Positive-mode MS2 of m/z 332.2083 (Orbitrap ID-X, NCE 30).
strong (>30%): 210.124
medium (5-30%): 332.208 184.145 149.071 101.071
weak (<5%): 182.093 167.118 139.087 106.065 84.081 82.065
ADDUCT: [M+H]+
FORMULA: C17H25N5O2
SMILES: Cc1ncccc1CNC(=O)N1CCC(N2CCCNC2=O)CC1
